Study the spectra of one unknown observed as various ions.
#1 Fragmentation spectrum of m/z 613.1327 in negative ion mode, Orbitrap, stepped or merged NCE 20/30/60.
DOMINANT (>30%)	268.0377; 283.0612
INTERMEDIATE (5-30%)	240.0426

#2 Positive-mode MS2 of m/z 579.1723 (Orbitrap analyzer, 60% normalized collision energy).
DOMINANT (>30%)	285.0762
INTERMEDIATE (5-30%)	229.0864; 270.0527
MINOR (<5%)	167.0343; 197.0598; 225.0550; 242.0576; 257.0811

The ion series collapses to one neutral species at 578.1633 from 613.1327 as [M+Cl]-, 578.1650 from 579.1723 as [M+H]+.
Write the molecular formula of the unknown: C27H30O14. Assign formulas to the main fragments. from the [M+Cl]- precursor, 283.0612 C16H11O5-, 268.0377 C15H8O5-, 240.0426 C14H8O4-. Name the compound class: Phenylpropanoids and polyketides / Isoflavonoids. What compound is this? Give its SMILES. COc1cc2c(=O)c(-c3ccc(O)cc3)coc2cc1OC1OC(COC2OCC(O)C(O)C2O)C(O)C(O)C1O. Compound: 6''-O-xylosyl-glycitin.
